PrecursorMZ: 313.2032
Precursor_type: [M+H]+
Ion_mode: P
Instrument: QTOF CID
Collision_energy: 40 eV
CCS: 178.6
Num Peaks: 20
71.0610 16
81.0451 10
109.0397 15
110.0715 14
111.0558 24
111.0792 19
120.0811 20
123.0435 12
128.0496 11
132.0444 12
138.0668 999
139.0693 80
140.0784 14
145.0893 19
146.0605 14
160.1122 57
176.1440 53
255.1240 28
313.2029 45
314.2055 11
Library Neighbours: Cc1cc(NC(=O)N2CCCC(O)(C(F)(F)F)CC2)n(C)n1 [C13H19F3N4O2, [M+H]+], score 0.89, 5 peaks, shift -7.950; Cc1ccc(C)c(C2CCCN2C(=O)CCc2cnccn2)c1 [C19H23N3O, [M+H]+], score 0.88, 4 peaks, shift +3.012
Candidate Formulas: C18H24N4O (+2.9 ppm), C8H22F2N10O (+4.2 ppm), C13H30FN2O3P (-6.0 ppm); 19 CHNOPSFCl formulas within 10 ppm
Formula: C18H24N4O
Fragments: 176.1440 C12H18N+; 160.1122 C11H14N+; 138.0668 C6H8N3O+
Groups: amide, benzene ring, pyrazole
Smiles: c1(C(=O)N2CC(C(C)(C)C)c3ccccc32)c(C)nn(C)c1N
